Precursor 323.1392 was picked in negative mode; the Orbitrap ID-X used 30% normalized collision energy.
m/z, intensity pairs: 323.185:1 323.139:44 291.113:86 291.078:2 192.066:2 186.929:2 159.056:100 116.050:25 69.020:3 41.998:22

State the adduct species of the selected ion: [M-H]-
Mass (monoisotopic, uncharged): 324.1474
Calculated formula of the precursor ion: C19H19N2O3-
Assign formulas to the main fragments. 291.113 C18H15N2O2-; 159.056 C9H7N2O-; 116.050 C8H6N-; 41.998 CNO-
What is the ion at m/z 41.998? CNO-
Mass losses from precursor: CH4O (methanol) to 291.113
Notable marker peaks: 41.998 = cyanate
Molecular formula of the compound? C19H20N2O3
What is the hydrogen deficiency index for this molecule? 11
Which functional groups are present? amide, methoxy, benzene ring, indole
What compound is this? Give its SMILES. COc1cccc(C(CNC(=O)c2cc3ccccc3[nH]2)OC)c1
